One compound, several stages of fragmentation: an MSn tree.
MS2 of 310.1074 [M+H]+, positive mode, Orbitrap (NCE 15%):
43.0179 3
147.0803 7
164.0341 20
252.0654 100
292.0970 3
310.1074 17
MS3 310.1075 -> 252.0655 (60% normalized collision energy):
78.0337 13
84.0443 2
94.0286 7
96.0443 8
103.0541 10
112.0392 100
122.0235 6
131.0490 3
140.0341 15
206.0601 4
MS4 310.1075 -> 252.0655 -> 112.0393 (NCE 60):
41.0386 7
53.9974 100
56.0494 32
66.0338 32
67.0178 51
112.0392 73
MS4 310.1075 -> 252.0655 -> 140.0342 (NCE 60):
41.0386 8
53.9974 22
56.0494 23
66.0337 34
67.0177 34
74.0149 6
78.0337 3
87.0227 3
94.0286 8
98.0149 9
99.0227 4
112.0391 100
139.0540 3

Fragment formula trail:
C18H16NO4+ -(C3H6O)-> C15H10NO3+
Question: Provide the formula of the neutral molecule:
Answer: C18H15NO4
Question: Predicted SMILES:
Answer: CC(=O)CC(c1ccccc1)c1c(O)c2ncccc2oc1=O
